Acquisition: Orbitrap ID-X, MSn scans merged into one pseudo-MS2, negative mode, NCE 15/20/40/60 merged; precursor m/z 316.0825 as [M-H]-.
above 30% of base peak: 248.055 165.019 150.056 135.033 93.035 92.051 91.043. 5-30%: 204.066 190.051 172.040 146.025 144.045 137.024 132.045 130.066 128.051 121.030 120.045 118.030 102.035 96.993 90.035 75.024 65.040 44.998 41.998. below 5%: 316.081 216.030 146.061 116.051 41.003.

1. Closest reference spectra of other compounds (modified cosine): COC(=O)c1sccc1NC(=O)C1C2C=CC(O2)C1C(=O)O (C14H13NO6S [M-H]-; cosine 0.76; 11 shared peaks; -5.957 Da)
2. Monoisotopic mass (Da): 317.0899
3. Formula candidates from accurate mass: C16H15NO6 (-0.5 ppm), C12H12ClN9 (-2.0 ppm), C14H15ClF3N3 (-2.8 ppm); 29 CHNOPSFCl formulas within 5 ppm
4. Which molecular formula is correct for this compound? C16H15NO6
5. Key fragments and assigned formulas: 248.055 C12H10NO5-; 150.056 C8H8NO2-; 93.035 C6H5O-; 92.051 C6H6N-; 91.043 C6H5N-
6. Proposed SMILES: COC(=O)c1ccccc1NC(=O)C1C2C=CC(O2)C1C(=O)O
